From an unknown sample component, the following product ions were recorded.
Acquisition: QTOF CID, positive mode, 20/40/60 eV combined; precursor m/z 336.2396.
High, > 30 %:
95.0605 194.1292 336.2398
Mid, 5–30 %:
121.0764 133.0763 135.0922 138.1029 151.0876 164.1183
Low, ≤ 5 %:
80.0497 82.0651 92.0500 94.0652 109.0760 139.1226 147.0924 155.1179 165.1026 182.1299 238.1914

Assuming [M+H]+, subtracting the adduct gives 336.2396 - 1.0073 = 335.2323 Da for the neutral.
10 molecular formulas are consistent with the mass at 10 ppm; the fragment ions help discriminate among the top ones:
C17H29N5O2 +0.6 ppm, 100%
C14H30FN5O3 -2.8 ppm, 9%
C12H30ClN9 +3.1 ppm, 50%
C15H34N3O3P -4.3 ppm, 3%
C15H28F3N5 +7.9 ppm, 70%
With C17H29N5O2, the peak at m/z 151.0876 becomes C8H11N2O+; with C15H28F3N5 it stays unassigned.
Looks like C17H29N5O2 is the answer: fragments fit, +0.6 ppm, RDBE 6.
Given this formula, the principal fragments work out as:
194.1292 C10H16N3O+, loss of C7H14N2O
164.1183 C9H14N3+, loss of C8H16N2O2
151.0876 C8H11N2O+, loss of C9H19N3O
138.1029 C7H12N3+, loss of C10H18N2O2
135.0922 C8H11N2+, loss of C9H19N3O2
121.0764 C7H9N2+, loss of C10H21N3O2
95.0605 C5H7N2+, loss of C12H23N3O2
Solution: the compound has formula C17H29N5O2 and SMILES O=C(CCN1CC(CO)C(c2cnn(C)c2)C1)N1CCN(C)CC1.
